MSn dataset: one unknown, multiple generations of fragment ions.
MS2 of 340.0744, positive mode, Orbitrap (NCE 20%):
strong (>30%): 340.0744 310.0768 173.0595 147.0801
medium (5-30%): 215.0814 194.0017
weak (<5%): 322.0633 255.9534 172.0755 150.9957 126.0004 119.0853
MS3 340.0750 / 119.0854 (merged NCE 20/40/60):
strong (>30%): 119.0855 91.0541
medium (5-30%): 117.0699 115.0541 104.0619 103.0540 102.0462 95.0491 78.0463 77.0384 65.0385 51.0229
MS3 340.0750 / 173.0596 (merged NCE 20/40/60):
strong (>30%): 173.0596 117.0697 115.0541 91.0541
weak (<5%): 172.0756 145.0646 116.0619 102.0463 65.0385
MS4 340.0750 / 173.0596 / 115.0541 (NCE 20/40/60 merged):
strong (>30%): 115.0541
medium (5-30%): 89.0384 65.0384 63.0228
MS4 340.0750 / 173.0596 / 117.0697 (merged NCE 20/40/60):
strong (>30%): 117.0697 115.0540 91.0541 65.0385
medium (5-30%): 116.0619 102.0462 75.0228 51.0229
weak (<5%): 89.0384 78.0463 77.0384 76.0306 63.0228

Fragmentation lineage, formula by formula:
C17H14N3O3S+, minus C8H3N3O3S gives C9H11+
C17H14N3O3S+, minus C6H5N3OS gives C11H9O2+, minus C2H2O2 gives C9H7+
C17H14N3O3S+, minus C6H5N3OS gives C11H9O2+, minus C2O2 gives C9H9+
Which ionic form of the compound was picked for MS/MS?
[M+H]+
Chemical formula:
C17H13N3O3S
Q: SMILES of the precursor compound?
Cc1ccc2c(C)c(C(=O)Nc3nonc3-c3cccs3)oc2c1
